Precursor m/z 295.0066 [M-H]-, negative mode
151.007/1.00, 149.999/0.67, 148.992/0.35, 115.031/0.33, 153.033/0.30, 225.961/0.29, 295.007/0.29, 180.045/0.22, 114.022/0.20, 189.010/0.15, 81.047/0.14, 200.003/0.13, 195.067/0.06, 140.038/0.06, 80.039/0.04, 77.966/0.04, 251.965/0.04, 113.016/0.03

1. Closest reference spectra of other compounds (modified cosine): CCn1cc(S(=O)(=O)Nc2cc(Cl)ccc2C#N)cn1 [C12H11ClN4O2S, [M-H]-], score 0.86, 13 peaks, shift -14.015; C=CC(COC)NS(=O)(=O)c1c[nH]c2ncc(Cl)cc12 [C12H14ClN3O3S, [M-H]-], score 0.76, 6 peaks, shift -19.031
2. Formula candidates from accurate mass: C11H6ClF5N2 (-0.3 ppm), C11H9ClN4O2S (+1.4 ppm), C12H4N6O2S (+7.5 ppm), C14H5FN4OS (-9.9 ppm); 71 CHNOPSFCl formulas within 10 ppm
3. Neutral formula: C11H9ClN4O2S
4. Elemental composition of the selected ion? C11H8ClN4O2S-
5. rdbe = 9
6. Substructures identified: aniline nitrogen, nitrile, sulfonamide, benzene ring, pyrazole, aryl chloride
7. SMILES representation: Cn1cc(S(=O)(=O)Nc2cc(Cl)ccc2C#N)cn1
8. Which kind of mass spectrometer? Bruker timsTOF Pro 2
9. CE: 40 eV
10. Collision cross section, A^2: 162.5
